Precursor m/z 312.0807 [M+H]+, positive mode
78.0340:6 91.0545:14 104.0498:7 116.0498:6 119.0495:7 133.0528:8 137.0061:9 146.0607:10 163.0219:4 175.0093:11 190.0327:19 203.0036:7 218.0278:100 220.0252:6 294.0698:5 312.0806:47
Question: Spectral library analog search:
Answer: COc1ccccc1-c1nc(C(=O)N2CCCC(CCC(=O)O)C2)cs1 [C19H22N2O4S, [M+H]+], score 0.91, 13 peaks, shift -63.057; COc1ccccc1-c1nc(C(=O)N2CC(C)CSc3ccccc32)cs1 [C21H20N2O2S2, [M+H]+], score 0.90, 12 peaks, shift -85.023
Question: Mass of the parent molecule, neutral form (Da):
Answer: 311.0728
Question: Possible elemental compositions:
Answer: C11H16F3N3S2 (-1.1 ppm), C16H13N3O2S (+1.9 ppm), C13H17ClF3NS (+3.8 ppm), C12H13N3O7 (-6.2 ppm), C9H14FN3O8 (-9.9 ppm); 60 CHNOPSFCl formulas within 10 ppm
Question: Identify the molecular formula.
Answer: C16H13N3O2S
Question: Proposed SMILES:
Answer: COc1ccccc1-c1nc(C(=O)Nc2ccccn2)cs1
Question: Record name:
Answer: 2-(2-methoxyphenyl)-N-(pyridin-2-yl)-1,3-thiazole-4-carboxamide
Question: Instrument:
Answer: Bruker timsTOF Pro 2
Question: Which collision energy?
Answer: 20/40/60 eV combined
Question: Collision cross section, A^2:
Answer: 171.8
